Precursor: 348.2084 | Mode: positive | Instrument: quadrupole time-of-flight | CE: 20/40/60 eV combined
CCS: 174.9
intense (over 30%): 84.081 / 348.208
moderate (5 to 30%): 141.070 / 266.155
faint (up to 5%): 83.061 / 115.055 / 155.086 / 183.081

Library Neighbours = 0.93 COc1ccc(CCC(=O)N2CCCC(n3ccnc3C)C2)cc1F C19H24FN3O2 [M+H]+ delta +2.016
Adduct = [M+H]+
Candidate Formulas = C22H25N3O (+3.9 ppm), C11H25N9O4 (-5.3 ppm), C19H29N3OS (-5.8 ppm), C15H22FN9 (+8.4 ppm); 26 CHNOPSFCl formulas within 10 ppm
Formula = C22H25N3O
Precursor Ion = C22H26N3O+
Fragments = 266.155 C18H20NO+; 155.086 C12H11+; 141.070 C11H9+; 84.081 C5H10N+
Diagnostic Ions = 84.081 = tetrahydropyridinium (piperidine type)
Groups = amide, benzene ring, piperidine, imidazole
Smiles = Cc1nccn1C1CCCN(C(=O)CCc2ccc3ccccc3c2)C1
Name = 1-[3-(2-methyl-1H-imidazol-1-yl)piperidin-1-yl]-3-(naphthalen-2-yl)propan-1-one
